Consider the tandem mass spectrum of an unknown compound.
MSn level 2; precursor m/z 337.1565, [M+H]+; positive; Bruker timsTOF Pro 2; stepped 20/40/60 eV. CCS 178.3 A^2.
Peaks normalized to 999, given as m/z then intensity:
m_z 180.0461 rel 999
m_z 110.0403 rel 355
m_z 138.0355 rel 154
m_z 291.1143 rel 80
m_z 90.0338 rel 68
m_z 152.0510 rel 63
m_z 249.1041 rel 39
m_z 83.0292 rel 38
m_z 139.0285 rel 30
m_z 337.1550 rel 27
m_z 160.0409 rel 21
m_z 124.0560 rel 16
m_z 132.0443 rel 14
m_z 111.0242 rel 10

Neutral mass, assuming [M+H]+: 337.1565 - 1.0073 = 336.1492 Da.
Of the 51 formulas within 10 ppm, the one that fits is C17H21FN2O4 (+2.0 ppm, RDBE 8).
Taking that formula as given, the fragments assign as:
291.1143 C15H16FN2O3+, loss of ethanol (C2H6O)
180.0461 C9H7FNO2+, loss of C8H15NO2
138.0355 C7H5FNO+, loss of C10H17NO3
110.0403 C6H5FN+, loss of C11H17NO4
90.0338 C6H4N+, loss of C11H18FNO4
Possible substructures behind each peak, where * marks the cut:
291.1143 *C(=O)CCN(C(=O)c1ccc(F)c(NC(C)=O)c1)C1CC1
180.0461 *C(=O)c1ccc(F)c(NC(C)=O)c1
110.0403 *Nc1cc(*)ccc1F
What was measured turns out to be CCOC(=O)CCN(C(=O)c1ccc(F)c(NC(C)=O)c1)C1CC1, i.e. C17H21FN2O4.
